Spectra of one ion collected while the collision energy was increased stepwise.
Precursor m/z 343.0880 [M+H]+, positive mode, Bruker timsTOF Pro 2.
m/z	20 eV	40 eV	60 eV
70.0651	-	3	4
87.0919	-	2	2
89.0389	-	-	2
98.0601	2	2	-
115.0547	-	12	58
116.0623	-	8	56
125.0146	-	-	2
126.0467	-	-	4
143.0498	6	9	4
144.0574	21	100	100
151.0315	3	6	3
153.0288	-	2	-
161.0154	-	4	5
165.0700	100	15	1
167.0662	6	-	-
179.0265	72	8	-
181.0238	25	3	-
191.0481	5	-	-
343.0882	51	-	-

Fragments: 179.0265 C10H8ClO+; 116.0623 C9H8+; 115.0547 C9H7+
Formula: C15H19ClN2O3S
Name: N-{1-[2-(4-chlorophenyl)cyclopropanecarbonyl]pyrrolidin-3-yl}methanesulfonamide
Smiles: CS(=O)(=O)NC1CCN(C(=O)C2CC2c2ccc(Cl)cc2)C1
